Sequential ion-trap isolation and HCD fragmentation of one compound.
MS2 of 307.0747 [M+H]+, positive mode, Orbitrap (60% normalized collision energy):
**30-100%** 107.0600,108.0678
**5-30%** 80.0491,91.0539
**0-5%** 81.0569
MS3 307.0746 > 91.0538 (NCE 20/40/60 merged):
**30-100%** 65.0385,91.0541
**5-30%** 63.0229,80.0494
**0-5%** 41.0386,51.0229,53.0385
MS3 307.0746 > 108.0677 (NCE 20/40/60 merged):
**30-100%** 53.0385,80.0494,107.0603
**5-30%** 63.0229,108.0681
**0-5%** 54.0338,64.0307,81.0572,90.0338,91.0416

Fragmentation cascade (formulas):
C14H15N2O4S+ -(C7H8N2O4S)-> C7H7+
C14H15N2O4S+ -(C8H7O4S)-> C6H8N2+
Q: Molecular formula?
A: C14H14N2O4S
Q: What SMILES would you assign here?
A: c1cc2c(cc1S(=O)(=O)Nc1ccc(N)cc1)OCCO2
